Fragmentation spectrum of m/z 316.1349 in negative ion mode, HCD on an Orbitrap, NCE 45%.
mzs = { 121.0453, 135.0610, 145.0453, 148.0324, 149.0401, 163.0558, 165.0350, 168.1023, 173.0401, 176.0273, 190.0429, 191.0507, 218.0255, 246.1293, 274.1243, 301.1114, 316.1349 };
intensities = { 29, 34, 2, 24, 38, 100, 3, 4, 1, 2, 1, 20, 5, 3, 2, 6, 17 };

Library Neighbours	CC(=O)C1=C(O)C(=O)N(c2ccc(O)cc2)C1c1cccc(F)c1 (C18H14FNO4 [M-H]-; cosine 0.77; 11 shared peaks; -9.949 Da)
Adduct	[M-H]-
Neutral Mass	317.1427
Formula	C18H20FNO3
Groups	lactam; ketone; benzene ring; aryl fluoride
Smiles	CC(=O)C1=C(O)C(=O)N(C2CCCCC2)C1c1ccc(F)cc1
